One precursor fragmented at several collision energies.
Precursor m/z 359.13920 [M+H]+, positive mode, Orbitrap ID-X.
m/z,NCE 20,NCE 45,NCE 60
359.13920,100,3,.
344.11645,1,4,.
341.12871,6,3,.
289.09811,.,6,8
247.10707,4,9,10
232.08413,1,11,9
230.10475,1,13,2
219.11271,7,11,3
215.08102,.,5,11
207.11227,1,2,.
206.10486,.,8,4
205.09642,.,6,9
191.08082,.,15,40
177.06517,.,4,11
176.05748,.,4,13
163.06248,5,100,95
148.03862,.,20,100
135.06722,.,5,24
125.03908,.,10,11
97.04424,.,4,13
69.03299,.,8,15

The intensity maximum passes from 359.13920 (C19H20FN2O4+) at low energy to 148.03862 (C8H6NO2+) at high energy.
1. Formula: C19H19FN2O4
2. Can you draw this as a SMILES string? COc1ccc(NC(=O)COc2ccccc2F)cc1N1CCCC1=O
